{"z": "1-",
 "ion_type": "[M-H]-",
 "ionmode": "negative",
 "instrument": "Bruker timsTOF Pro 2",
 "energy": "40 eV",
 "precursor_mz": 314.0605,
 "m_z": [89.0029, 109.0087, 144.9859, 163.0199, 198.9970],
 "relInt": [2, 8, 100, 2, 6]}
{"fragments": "198.9970 C9H5ClFO2-; 144.9859 C6H3ClFO-", "formula": "C14H15ClFNO4", "groups": "carboxylic acid, amide, benzene ring, pyrrolidine, aryl fluoride, aryl chloride", "smiles": "CC(Oc1ccc(F)cc1Cl)C(=O)N1CCCC1C(=O)O"}
